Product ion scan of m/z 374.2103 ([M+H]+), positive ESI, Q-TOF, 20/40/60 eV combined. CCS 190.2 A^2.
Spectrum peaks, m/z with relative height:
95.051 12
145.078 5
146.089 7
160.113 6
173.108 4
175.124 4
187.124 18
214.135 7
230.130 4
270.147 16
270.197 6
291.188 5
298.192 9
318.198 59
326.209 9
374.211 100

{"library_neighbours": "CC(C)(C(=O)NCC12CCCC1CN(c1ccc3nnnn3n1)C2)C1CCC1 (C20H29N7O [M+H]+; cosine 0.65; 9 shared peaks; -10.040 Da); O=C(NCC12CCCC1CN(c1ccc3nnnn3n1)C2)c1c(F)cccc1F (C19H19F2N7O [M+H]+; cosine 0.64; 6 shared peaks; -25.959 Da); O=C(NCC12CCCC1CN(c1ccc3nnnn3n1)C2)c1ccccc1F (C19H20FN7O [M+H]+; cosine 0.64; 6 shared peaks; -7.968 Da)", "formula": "C18H24FN7O", "fragments": "326.209 C17H24N7+, 95.051 C6H7O+", "smiles": "O=C(NCC12CCCC1CN(c1ccc3nnnn3n1)C2)C1(F)CCCC1"}
